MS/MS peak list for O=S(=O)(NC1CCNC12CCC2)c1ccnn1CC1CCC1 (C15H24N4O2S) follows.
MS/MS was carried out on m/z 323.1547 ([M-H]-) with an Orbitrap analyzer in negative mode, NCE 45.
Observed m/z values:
# BIG PEAKS
63.9619,95.0610,295.1228,323.1543
# MID-SIZE PEAKS
52.0188,123.0922,214.0649,267.0915
